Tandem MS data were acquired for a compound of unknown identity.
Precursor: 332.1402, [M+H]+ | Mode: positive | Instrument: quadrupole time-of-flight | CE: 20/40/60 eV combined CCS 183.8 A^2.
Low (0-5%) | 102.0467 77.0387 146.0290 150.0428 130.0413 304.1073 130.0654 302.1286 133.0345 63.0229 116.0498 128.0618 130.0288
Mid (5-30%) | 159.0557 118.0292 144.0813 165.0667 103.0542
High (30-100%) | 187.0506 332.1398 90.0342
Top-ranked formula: C20H17N3O2. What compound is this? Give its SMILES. Cc1nnc(-c2cccc(C(=O)N3CC4(CC4)c4ccccc43)c2)o1. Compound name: 1'-[3-(5-methyl-1,3,4-oxadiazol-2-yl)benzoyl]-1',2'-dihydrospiro[cyclopropane-1,3'-indole].
